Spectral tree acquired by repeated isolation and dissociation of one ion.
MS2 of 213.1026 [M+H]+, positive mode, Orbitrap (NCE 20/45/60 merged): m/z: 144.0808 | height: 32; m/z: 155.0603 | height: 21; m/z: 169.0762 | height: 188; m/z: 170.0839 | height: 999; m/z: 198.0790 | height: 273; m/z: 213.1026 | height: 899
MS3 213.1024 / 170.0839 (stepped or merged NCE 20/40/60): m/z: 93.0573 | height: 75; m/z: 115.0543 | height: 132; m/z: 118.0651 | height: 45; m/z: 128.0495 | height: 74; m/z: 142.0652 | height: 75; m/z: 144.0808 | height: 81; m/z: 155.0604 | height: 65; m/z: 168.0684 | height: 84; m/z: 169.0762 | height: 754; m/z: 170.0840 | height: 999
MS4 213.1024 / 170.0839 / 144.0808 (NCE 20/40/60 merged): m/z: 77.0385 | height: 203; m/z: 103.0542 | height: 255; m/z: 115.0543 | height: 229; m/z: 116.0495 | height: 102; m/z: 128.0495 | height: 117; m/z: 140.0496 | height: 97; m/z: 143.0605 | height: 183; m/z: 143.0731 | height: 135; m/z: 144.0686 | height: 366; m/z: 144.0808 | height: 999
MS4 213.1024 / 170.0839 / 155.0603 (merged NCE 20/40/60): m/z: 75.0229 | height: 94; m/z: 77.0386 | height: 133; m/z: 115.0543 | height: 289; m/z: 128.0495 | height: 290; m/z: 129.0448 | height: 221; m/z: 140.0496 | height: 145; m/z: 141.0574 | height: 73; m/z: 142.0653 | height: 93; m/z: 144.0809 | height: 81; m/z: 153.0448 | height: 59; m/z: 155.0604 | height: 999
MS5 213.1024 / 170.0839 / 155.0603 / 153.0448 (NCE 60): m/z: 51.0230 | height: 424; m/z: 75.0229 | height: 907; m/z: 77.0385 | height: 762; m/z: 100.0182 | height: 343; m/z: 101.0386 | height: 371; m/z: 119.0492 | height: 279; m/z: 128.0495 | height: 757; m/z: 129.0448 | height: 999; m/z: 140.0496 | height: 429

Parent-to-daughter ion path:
C13H13N2O+, minus C2H3O gives C11H10N2+, minus CN gives C10H10N+
C13H13N2O+, minus C2H3O gives C11H10N2+, minus CH3 gives C10H7N2+, minus H2 gives C10H5N2+
{"formula": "C13H12N2O", "smiles": "c1(C)nccc2c1[nH]c1cc(OC)ccc12", "name": "Harmine"}
